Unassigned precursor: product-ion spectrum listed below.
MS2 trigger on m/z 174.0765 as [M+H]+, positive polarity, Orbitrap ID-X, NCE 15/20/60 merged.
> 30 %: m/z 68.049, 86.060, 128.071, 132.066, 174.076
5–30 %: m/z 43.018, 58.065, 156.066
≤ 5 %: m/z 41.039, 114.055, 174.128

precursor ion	C7H12NO4+
neutral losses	C2H2O (ketene) to 132.066, CH2O2 (formic acid (or H2O + CO)) to 128.071
formula	C7H11NO4
smiles	CC(=O)N1CC(O)CC1C(=O)O
